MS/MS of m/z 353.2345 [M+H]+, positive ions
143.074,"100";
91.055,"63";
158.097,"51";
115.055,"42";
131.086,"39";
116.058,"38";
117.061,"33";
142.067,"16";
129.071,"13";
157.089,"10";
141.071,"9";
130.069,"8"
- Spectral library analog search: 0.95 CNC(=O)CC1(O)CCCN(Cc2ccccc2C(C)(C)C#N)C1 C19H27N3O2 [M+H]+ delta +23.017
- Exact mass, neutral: 352.2263
- Formula: C21H28N4O
- Report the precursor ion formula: C21H29N4O+
- Formula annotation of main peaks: 158.097 C11H12N+; 143.074 C10H9N+; 91.055 C7H7+
- Best-matching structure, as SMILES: C(C)c1nnc(C2CCCN(Cc3ccccc3C(C)(C)C#N)C2C)o1
- Which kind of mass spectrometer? Bruker timsTOF Pro 2
- Which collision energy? 60 eV
- CCS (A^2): 189.5
